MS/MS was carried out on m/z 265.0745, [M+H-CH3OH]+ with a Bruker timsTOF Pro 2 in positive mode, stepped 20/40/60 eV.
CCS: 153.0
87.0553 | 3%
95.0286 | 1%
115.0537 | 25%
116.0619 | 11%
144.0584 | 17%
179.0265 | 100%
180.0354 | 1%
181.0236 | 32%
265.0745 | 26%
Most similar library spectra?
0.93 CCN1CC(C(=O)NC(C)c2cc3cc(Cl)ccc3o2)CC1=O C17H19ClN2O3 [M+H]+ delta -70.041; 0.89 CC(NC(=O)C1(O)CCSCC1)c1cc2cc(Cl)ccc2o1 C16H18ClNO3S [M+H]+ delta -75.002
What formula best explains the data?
C14H17ClN2O3
Top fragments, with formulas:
179.0265 C10H8ClO+, 116.0619 C9H8+, 115.0537 C9H7+
Please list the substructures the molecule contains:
methoxy, urea, benzene ring, aryl chloride
Proposed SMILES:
COCCN1C(=O)NC2CC1(C)Oc1c(Cl)cccc12
